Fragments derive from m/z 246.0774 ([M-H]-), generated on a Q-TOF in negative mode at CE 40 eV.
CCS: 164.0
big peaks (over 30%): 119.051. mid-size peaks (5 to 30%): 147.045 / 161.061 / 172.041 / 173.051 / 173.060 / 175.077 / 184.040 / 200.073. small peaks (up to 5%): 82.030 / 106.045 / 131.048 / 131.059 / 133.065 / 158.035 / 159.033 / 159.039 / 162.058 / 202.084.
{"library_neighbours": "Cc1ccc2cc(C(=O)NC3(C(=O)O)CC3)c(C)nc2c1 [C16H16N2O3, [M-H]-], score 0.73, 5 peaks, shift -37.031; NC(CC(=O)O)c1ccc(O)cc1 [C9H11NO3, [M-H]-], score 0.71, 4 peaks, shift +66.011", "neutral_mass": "247.0845", "formula": "C13H13NO4", "smiles": "O=C(NC1(C(=O)O)CC1)c1ccc2c(c1)CCO2"}
